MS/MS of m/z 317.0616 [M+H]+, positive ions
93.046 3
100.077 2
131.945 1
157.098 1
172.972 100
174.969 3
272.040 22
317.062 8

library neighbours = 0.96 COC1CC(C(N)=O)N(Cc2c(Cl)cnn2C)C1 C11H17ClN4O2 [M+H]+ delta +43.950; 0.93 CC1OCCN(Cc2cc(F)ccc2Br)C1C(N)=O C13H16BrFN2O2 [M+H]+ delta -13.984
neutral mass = 316.0535
formula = C11H17BrN4O2
rdbe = 5
smiles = COC1CC(C(N)=O)N(Cc2c(Br)cnn2C)C1
name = (2S,4S)-1-[(4-bromo-1-methyl-1H-pyrazol-5-yl)methyl]-4-methoxypyrrolidine-2-carboxamide
instrument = Bruker timsTOF Pro 2
collision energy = stepped 20/40/60 eV
ccs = 158.2
